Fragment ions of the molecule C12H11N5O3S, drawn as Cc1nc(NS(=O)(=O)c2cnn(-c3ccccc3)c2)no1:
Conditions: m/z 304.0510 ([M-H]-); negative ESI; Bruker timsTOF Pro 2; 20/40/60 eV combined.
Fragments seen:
above 30% of base peak at m/z 92.0512 143.0619 [C9H7N2-] 207.0234 [C9H7N2O2S-] 247.0299.
5-30% at m/z 116.0510 141.0458 [C9H5N2-] 304.0518 [C12H10N5O3S-].
Collision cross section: 171.3
